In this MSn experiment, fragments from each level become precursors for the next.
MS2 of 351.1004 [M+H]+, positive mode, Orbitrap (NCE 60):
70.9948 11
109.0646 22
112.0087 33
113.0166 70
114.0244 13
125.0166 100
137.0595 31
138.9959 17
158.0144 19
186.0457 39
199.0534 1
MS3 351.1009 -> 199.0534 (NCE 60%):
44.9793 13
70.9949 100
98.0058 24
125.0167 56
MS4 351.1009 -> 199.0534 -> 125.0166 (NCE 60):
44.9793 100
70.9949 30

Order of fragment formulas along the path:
C16H19N2O5S+ -(C8H8O3)-> C8H11N2O2S+ -(C3H6O2)-> C5H5N2S+
Formula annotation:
C16H18N2O5S
Translate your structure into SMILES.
CCOC(=O)Cc1csc(NC(=O)COc2ccc(OC)cc2)n1
